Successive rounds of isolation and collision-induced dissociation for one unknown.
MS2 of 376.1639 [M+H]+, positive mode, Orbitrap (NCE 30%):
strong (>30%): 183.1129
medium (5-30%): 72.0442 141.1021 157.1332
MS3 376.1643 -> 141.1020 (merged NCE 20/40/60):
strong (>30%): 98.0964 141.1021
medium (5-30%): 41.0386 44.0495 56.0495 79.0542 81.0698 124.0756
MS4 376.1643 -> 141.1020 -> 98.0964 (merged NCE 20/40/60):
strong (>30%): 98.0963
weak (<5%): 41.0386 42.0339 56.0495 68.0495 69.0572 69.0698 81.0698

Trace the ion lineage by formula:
C17H22F4N3O2+ -(C10H9F4NO)-> C7H13N2O+ -(CHNO)-> C6H12N+
- What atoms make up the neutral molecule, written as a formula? C17H21F4N3O2
- 2D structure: CC(=O)NCC1CCN(C(=O)NCc2ccc(F)cc2C(F)(F)F)CC1
